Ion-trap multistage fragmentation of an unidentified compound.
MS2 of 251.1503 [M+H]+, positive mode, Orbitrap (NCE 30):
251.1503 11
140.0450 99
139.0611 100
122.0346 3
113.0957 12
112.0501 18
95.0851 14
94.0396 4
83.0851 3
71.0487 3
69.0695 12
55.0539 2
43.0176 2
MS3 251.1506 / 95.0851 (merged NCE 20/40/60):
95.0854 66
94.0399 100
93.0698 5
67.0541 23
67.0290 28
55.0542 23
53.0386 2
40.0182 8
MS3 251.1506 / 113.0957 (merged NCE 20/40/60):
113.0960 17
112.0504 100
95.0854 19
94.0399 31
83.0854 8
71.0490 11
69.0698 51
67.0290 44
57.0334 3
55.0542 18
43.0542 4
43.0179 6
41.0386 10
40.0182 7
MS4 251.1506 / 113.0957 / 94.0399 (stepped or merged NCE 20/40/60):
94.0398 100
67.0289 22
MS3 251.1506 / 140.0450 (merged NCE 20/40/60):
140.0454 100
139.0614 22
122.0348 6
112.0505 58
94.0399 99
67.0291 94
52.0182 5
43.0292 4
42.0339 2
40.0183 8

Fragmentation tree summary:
C12H19N4O2+, minus C5H8N4O2 gives C7H11+
C12H19N4O2+, minus C5H6N4O gives C7H13O+
Predicted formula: C12H18N4O2
Molecular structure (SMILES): c1(N)nccnc1C(=O)NC1(CC)CCOCC1
